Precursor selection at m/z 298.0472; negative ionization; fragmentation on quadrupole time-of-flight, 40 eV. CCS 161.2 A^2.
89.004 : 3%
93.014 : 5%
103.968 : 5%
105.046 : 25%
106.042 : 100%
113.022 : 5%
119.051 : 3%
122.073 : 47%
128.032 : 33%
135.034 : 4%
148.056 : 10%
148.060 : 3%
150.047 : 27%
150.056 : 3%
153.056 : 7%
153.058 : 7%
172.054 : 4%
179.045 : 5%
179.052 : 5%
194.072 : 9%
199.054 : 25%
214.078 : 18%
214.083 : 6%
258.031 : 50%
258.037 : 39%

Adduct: [M-H]-
Candidate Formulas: C12H11F2N3O2S (+1.6 ppm), C7H6F5N7O (-3.1 ppm), C15H10FN3OS (+5.4 ppm), C12H14FN3OS2 (-5.9 ppm), C9H13Cl2F2N5 (+9.6 ppm); 53 CHNOPSFCl formulas within 10 ppm
Formula: C12H11F2N3O2S
Fragments: 122.073 C6H8N3-, 113.022 C6H3F2-, 105.046 C6H5N2-, 93.014 C6H2F-
Smiles: Cc1cc(C)nc(NS(=O)(=O)c2cccc(F)c2F)n1
